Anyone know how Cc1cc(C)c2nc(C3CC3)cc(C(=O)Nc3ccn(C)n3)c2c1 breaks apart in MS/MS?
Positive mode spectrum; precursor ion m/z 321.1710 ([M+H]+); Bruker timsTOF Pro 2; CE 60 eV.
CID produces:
124.0510 10 C5H6N3O+
127.0548 6
128.0623 13
129.0703 11
141.0600 9
154.0669 10 C11H8N+
155.0733 9 C11H9N+
156.0811 25 C11H10N+
167.0735 32 C12H9N+
170.0961 9 C12H12N+
171.1041 7 C12H13N+
180.0814 33 C13H10N+
181.0891 100 C13H11N+
182.0966 78 C13H12N+
195.1031 6 C14H13N+
196.1127 59 C14H14N+
197.1198 44 C14H15N+
Ion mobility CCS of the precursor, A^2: 182.2
